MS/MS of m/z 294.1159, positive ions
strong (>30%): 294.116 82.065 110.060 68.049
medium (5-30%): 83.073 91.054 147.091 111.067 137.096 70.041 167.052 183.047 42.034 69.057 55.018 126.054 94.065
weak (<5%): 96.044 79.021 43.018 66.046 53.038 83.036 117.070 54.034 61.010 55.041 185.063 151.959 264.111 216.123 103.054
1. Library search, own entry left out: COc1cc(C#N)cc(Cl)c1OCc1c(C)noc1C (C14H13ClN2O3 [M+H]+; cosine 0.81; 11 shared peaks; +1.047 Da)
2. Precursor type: [M+H]+
3. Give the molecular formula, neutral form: C15H19NO3S
4. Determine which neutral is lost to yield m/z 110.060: C9H12O2S
5. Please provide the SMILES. Cc1noc(C)c1CS(=O)(=O)c1ccc(C(C)C)cc1
6. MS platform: Orbitrap ID-X
7. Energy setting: stepped or merged NCE 20/30/60
